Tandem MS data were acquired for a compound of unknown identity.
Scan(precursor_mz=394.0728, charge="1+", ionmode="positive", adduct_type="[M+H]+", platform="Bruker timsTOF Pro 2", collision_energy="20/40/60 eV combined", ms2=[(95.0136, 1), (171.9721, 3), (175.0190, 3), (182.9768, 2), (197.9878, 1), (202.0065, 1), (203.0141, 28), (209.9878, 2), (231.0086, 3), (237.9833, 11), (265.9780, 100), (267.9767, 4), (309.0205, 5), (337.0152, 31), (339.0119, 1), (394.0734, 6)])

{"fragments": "337.0152 C15H11Cl2N2O3+; 309.0205 C14H11Cl2N2O2+; 265.9780 C12H6Cl2NO2+; 237.9833 C11H6Cl2NO+", "formula": "C18H17Cl2N3O3", "groups": "amide, benzene ring, pyridine, aryl chloride", "smiles": "CN(CC(=O)NC1CC1)C(=O)c1ccc(Oc2cccc(Cl)c2Cl)nc1"}
